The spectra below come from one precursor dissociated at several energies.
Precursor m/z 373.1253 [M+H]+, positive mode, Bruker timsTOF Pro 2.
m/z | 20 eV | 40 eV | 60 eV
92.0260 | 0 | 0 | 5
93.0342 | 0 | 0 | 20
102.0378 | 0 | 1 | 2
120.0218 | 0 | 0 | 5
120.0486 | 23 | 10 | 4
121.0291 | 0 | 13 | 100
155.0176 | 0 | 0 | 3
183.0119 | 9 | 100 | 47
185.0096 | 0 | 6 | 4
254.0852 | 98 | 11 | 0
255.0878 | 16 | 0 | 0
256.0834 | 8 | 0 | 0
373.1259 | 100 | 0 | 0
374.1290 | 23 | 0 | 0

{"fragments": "254.0852 C12H16NO3S+; 183.0119 C8H7O3S+; 120.0486 C4H10NOS+", "formula": "C16H24N2O4S2", "smiles": "CC(C)(CNC(=O)c1ccc(S(C)(=O)=O)cc1)N1CCS(=O)CC1"}
